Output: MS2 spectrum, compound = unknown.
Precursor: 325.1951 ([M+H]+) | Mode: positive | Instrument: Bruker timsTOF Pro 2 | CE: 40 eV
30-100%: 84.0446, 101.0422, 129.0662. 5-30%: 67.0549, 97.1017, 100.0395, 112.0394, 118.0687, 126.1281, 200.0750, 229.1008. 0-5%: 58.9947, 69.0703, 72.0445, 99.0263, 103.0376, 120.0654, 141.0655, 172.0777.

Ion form [M+H]+; neutral M computed as 325.1951 - 1.0073 = 324.1878.
Only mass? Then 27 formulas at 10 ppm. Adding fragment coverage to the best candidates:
C10H28N8S2 0.0 ppm, 64%
C14H29FN2O3S -1.4 ppm, 74%
C17H28N2O2S +2.1 ppm, 98%
C12H29ClN6S +4.7 ppm, 59%
C10H25FN8OS +6.8 ppm, 68%
Fragment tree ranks C17H28N2O2S first (+2.1 ppm, RDBE 5).
How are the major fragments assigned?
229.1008 C10H17N2O2S+, loss of C7H12
200.0750 C9H14NO2S+, loss of C8H15N
129.0662 C5H9N2O2+, loss of C12H20S
126.1281 C8H16N+, loss of C9H13NO2S
118.0687 C5H12NS+, loss of C12H17NO2
112.0394 C5H6NO2+, loss of C12H23NS
101.0422 C5H9S+, loss of C12H20N2O2
100.0395 C4H6NO2+, loss of C13H23NS
84.0446 C4H6NO+, loss of C13H23NOS
Identity: 1-cycloheptyl-5-oxo-N-(thian-4-yl)pyrrolidine-3-carboxamide, C17H28N2O2S, structure O=C(NC1CCSCC1)C1CC(=O)N(C2CCCCCC2)C1.
